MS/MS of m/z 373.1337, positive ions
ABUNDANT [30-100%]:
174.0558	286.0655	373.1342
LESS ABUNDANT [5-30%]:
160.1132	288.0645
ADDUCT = [M+H]+
CANDIDATE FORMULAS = C18H20N4O3S (+2.2 ppm), C14H25FO8S (+2.7 ppm), C16H22F2N4S2 (+2.8 ppm); 113 CHNOPSFCl formulas within 10 ppm
FORMULA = C18H20N4O3S
FRAGMENTS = 286.0655 C14H12N3O2S+, 174.0558 C10H8NO2+
RDBE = 11
SMILES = O=C1CCc2cc(C(=O)Nc3nc(CN4CCOCC4)cs3)ccc2N1
INSTRUMENT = Bruker timsTOF Pro 2
COLLISION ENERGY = 20 eV
CCS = 198.8
